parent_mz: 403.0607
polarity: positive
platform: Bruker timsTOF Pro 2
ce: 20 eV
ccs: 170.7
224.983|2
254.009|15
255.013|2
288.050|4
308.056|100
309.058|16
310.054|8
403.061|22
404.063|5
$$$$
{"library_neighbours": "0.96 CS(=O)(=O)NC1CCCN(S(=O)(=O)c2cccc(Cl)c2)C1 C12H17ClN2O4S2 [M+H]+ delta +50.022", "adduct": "[M+H]+", "formula": "C13H17F3N2O5S2", "precursor_ion": "C13H18F3N2O5S2+", "rdbe": "5", "smiles": "CS(=O)(=O)NC1CCCN(S(=O)(=O)c2ccccc2OC(F)(F)F)C1"}
